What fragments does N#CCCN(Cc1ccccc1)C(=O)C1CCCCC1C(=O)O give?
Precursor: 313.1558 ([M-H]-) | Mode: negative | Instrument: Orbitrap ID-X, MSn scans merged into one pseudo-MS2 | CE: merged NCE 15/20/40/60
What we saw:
abundant: 214.1235 [C14H16NO-] / 242.1184 [C15H16NO2-]
less abundant: 41.9984 [CNO-] / 122.0248 / 216.1392 [C14H18NO-] / 260.1289 [C15H18NO3-]
low abundance: 104.0506 [C7H6N-] / 109.0659 [C7H9O-] / 132.0455 [C8H6NO-] / 160.0403 / 213.0794 [C13H11NO2-]
